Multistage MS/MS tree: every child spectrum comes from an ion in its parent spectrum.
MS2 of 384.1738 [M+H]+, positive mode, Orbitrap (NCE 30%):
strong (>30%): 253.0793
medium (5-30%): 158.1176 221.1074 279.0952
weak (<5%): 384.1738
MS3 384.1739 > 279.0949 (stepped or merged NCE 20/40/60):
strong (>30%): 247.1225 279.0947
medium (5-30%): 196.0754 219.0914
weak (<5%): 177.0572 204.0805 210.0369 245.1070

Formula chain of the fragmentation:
C21H26N3O2S+ -(C4H11NO2)-> C17H15N2S+
What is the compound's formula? C21H25N3O2S. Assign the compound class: Benzothiazepines / Dibenzothiazepines. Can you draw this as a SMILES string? OCCOCCN1CCN(C2=Nc3ccccc3Sc3ccccc32)CC1. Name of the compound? quetiapine.
